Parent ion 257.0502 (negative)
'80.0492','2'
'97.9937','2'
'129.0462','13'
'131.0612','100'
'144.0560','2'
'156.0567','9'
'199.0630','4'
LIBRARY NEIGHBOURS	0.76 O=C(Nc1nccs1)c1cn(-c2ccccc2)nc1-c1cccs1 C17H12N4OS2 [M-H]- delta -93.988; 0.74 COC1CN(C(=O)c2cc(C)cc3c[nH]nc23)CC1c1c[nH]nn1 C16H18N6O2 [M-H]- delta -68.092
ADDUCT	[M-H]-
FORMULA	C12H10N4OS
SMILES	Cc1nc2ccccn2c1C(=O)Nc1nccs1
NAME	2-methyl-N-(1,3-thiazol-2-yl)imidazo[1,2-a]pyridine-3-carboxamide
INSTRUMENT	Bruker timsTOF Pro 2
COLLISION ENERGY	60 eV
CCS	166.6
